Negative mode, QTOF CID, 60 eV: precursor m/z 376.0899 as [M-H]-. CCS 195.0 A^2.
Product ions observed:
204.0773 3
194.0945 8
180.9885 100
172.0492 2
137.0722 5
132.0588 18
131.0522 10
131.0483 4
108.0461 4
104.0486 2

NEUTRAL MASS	377.0965
PRECURSOR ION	C18H19ClN3O2S-
FORMULA	C18H20ClN3O2S
SMILES	Cc1c(CNC(=O)N2CCC3(CNC(=O)C3)C2)sc2ccc(Cl)cc12
NAME	N-[(5-chloro-3-methyl-1-benzothiophen-2-yl)methyl]-8-oxo-2,7-diazaspiro[4.4]nonane-2-carboxamide
